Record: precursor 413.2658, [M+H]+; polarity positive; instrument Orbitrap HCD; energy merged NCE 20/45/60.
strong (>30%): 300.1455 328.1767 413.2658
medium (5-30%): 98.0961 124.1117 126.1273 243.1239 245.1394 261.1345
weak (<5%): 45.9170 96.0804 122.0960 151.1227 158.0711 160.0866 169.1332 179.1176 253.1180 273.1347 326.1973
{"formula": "C22H32N6O2", "groups": "amide, tertiary amine, aniline nitrogen, pyridine, piperidine, morpholine, pyrimidine", "smiles": "c12nc(C)cc(C)c1c(N1CCOCC1)nc(C(=O)NCCCN1CCCCC1)n2"}
